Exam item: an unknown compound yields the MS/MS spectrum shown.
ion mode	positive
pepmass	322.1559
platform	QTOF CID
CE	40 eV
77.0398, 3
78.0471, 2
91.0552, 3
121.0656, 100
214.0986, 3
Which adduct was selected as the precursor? [M+H]+. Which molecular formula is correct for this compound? C19H19N3O2. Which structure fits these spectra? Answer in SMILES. COc1ccc(CNc2nccn(-c3cccc(C)c3)c2=O)cc1.
